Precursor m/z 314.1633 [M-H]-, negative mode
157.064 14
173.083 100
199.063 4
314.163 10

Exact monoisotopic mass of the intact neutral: 315.1695. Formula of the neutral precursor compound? C16H21N5O2. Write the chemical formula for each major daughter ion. 199.063 C10H7N4O-, 173.083 C9H9N4-. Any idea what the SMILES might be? O=C(NCc1nc(-c2ccccc2)n[nH]1)NC1CCC(O)CC1. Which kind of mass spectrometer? Bruker timsTOF Pro 2. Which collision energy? 20/40/60 eV combined. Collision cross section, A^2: 180.0.
